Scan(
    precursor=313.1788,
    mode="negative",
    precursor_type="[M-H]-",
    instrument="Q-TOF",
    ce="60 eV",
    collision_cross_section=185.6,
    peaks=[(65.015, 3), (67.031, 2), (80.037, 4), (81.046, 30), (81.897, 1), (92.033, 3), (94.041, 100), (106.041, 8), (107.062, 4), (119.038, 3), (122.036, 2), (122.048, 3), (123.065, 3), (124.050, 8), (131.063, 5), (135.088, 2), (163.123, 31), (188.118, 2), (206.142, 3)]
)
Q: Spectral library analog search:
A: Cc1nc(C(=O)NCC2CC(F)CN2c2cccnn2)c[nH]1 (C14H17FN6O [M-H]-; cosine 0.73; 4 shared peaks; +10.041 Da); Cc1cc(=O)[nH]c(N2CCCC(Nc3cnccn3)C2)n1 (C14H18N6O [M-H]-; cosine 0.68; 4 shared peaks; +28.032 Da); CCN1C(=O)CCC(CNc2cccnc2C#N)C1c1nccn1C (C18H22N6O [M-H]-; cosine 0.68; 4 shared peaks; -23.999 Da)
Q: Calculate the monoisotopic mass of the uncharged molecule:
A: 314.1855
Q: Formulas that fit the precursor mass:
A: C8H24ClFN10 (+0.9 ppm), C18H25F3O (+1.0 ppm), C16H22N6O (+1.8 ppm), C16H30N2S2 (+3.3 ppm), C15H29F3OS (-9.7 ppm); 23 CHNOPSFCl formulas within 10 ppm
Q: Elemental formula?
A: C16H22N6O
Q: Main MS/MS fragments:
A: 131.063 C8H7N2-; 107.062 C6H7N2-; 106.041 C5H4N3-; 94.041 C4H4N3-; 81.046 C4H5N2-; 80.037 C4H4N2-
Q: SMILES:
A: Cc1c(C(=O)NCc2cncnc2N)cnn1C1CCCCC1
